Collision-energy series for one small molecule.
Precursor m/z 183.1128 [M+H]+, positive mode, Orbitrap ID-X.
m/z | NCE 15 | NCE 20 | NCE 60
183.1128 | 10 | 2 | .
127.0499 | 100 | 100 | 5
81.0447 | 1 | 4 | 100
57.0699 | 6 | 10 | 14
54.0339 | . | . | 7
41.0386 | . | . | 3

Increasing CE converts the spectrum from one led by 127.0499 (C5H7N2O2+) to one led by 81.0447 (C4H5N2+).
FRAGMENTS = 127.0499 C5H7N2O2+, 81.0447 C4H5N2+, 57.0699 C4H9+
FORMULA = C9H14N2O2
SMILES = CC(C)(C)n1cc(CC(=O)O)cn1
